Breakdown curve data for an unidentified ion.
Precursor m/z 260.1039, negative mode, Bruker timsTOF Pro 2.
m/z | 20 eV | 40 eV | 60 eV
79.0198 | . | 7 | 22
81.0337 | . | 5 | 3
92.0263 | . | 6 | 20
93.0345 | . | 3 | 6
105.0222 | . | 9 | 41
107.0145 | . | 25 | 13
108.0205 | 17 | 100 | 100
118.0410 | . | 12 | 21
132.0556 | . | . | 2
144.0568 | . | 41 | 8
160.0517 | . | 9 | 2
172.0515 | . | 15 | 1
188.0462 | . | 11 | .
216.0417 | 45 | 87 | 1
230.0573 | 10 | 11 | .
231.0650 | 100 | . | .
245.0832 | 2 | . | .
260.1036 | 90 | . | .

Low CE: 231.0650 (C11H9N3O3-) most intense. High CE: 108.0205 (C4H2N3O-) most intense.
What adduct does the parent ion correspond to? [M-H]-. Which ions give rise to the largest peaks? 231.0650 C11H9N3O3-; 230.0573 C11H8N3O3-; 216.0417 C10H6N3O3-; 188.0462 C9H6N3O2-; 172.0515 C9H6N3O-; 108.0205 C4H2N3O-; 92.0263 C4H2N3-. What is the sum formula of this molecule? C13H15N3O3. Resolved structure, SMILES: CCOc1ccc(C(=O)Nc2cc[nH]n2)cc1OC.
